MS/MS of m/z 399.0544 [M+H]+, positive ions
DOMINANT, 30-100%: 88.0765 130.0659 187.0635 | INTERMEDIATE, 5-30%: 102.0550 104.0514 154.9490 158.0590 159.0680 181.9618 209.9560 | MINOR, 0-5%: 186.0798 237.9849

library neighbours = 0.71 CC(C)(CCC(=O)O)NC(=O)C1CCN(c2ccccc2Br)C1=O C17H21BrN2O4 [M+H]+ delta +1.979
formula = C16H19BrN2O5
precursor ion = C16H20BrN2O5+
smiles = COCCN(CC(=O)O)C(=O)C1CCN(c2ccccc2Br)C1=O
instrument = Bruker timsTOF Pro 2
collision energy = 60 eV
ccs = 176.9
